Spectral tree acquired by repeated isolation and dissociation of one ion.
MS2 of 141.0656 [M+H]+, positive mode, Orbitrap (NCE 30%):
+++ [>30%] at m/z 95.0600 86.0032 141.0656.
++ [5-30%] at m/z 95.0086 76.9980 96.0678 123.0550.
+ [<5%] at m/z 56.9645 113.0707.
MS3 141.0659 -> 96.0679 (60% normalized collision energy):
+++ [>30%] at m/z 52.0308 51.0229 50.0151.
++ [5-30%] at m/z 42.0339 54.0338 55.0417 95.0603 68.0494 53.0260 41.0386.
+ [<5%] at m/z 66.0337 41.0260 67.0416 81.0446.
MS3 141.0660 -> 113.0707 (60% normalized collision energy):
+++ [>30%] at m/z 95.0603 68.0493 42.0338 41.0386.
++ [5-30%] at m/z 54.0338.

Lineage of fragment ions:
C6H9N2O2+ -(CHO2)-> C5H8N2+
C6H9N2O2+ -(CO)-> C5H9N2O+
Anyone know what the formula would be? C6H8N2O2
Structure, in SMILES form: Cn1nccc1CC(=O)O
Record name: 2-(1-methyl-1H-pyrazol-5-yl)acetic acid
